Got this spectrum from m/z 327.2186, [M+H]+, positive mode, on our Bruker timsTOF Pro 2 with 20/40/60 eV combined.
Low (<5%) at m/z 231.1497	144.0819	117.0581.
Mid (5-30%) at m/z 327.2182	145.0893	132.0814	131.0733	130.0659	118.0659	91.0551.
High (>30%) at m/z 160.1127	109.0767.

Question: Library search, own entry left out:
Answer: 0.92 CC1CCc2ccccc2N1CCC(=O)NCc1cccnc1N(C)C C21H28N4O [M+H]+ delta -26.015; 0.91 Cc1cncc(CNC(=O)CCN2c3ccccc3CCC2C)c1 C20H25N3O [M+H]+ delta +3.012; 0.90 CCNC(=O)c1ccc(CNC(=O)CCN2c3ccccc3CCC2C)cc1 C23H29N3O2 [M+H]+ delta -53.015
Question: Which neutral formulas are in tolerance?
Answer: C16H27FN4O2 (-1.5 ppm), C19H26N4O (+2.0 ppm), C19H34S2 (+3.5 ppm), C12H23FN10 (+6.8 ppm); 20 CHNOPSFCl formulas within 10 ppm
Question: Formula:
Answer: C19H26N4O
Question: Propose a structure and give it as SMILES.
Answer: c1(C)c(CNC(=O)CCN2c3ccccc3CCC2C)cnn1C
